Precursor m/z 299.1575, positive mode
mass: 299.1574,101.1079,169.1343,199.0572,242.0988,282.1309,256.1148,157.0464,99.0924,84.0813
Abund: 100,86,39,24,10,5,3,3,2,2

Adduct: [M+H]+
Candidate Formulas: C15H20F2N2O2 (+3.2 ppm), C9H22N4O7 (+4.6 ppm), C17H27ClS (-6.6 ppm), C8H17F3N8O (+8.3 ppm); 26 CHNOPSFCl formulas within 10 ppm
Formula: C15H20F2N2O2
Precursor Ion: C15H21F2N2O2+
Neutral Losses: H3N (ammonia) to 282.1309
Smiles: CC1CN(C(=O)CCCOc2ccc(F)cc2F)CCN1
Instrument: Bruker timsTOF Pro 2
Collision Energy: 20 eV
